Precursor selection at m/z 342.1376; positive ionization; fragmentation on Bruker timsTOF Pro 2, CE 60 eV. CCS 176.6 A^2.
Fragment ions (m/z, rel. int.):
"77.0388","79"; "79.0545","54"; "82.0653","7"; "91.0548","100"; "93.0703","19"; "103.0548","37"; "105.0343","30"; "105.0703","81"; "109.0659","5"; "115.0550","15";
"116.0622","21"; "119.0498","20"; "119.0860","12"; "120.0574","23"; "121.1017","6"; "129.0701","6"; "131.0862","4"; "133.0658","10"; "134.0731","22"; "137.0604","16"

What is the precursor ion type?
[M+H]+
Proposed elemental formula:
C16H23NO5S
Connectivity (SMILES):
CCOc1ccc(S(=O)(=O)N2CCC(C(=O)O)CC2)c(C)c1C
Annotated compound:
1-(4-ethoxy-2,3-dimethylbenzenesulfonyl)piperidine-4-carboxylic acid
